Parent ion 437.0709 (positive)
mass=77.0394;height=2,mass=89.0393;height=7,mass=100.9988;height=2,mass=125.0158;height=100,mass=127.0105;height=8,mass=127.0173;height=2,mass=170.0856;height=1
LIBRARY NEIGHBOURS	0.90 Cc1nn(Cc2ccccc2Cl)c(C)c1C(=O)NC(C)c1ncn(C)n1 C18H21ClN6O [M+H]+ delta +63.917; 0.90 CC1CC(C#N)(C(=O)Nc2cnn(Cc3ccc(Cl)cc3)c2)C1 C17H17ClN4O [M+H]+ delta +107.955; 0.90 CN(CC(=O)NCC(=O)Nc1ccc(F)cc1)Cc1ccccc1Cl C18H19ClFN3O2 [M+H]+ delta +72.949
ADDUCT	[M+Na]+
NEUTRAL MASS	414.0805
FORMULA	C21H19ClN2O3S
SMILES	O=c1ccc(NS(=O)(=O)c2ccc3c(c2)CCC3)cn1Cc1ccccc1Cl
INSTRUMENT	Bruker timsTOF Pro 2
COLLISION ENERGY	60 eV
CCS	209.8
